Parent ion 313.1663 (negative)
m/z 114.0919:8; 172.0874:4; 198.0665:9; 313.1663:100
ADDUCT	[M-H]-
FORMULA	C17H22N4O2
SMILES	Cn1ccnc1-c1cccc(NC(=O)N2CCCC(CO)C2)c1
INSTRUMENT	Orbitrap ID-X
COLLISION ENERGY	20% (normalized)
